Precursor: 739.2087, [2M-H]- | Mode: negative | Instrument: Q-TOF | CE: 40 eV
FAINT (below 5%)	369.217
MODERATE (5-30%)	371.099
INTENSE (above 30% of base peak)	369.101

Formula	C20H19ClN2O3
Precursor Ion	C40H37Cl2N4O6-
Fragments	369.101 C20H18ClN2O3-
